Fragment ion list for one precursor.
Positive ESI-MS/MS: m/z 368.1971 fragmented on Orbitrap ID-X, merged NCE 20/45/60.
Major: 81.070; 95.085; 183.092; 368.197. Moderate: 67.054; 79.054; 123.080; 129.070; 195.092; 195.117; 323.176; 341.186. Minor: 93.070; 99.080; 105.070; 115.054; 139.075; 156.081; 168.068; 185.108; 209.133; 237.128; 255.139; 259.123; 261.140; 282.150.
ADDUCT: [M+H]+
NEUTRAL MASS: 367.1896
PRECURSOR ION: C21H26N3O3+
FRAGMENTS: 195.092 C13H11N2+, 183.092 C12H11N2+, 95.085 C7H11+, 81.070 C6H9+, 79.054 C6H7+
FORMULA: C21H25N3O3
RDBE: 11
CLASS: Diazines / Pyrazines
GROUPS: carboxylic acid, amide, benzene ring
SMILES: Cc1nc(C)c(-c2ccc(C3CCC(CC(=O)O)CC3)cc2)nc1C(N)=O
